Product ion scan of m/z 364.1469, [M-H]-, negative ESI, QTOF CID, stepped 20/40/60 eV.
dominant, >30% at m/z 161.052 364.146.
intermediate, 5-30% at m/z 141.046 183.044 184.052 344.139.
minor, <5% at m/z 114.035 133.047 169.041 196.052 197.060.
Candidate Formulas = C21H20FN3O2 (+0.6 ppm), C13H24FN5O4S (+2.4 ppm), C11H27ClF2N5O2P (-4.7 ppm); 70 CHNOPSFCl formulas within 10 ppm
Formula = C21H20FN3O2
Fragments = 344.139 C21H18N3O2-; 184.052 C10H6N3O-; 161.052 C9H6FN2-
Smiles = O=C(NCC1CCOC1c1ccccc1)c1c[nH]nc1-c1ccccc1F
Name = 3-(2-fluorophenyl)-N-{[(2R,3S)-2-phenyloxolan-3-yl]methyl}-1H-pyrazole-4-carboxamide
